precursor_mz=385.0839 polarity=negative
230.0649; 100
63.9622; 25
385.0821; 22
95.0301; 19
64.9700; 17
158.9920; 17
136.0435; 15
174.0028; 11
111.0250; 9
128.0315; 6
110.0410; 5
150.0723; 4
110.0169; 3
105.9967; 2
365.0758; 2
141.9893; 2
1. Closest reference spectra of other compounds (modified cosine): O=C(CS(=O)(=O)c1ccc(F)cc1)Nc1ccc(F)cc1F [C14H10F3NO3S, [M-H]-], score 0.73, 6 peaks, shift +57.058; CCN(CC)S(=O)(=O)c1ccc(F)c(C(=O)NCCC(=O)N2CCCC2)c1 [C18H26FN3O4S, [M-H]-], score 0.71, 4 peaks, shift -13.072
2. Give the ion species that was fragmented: [M-H]-
3. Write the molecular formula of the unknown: C17H17F3N2O3S
4. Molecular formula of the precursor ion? C17H16F3N2O3S-
5. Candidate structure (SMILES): CCC(C)NS(=O)(=O)c1ccc(F)c(C(=O)Nc2ccc(F)c(F)c2)c1
6. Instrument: Orbitrap ID-X, MSn scans merged into one pseudo-MS2
7. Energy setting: stepped or merged NCE 20/30/40/60
